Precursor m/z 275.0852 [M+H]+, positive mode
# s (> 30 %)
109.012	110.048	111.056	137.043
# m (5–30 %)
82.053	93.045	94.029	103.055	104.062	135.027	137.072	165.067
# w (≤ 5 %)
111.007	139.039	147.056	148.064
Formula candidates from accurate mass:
C14H14N2O2S (+1.2 ppm), C12H16FO4P (+3.3 ppm), C7H11FN8OS (+6.8 ppm); 42 CHNOPSFCl formulas within 10 ppm
What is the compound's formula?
C14H14N2O2S
Identify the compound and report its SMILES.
CC(Sc1ccccc1)C(=O)Nc1ncccc1O
MS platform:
Bruker timsTOF Pro 2
Which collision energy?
40 eV
Collision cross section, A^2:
160.1
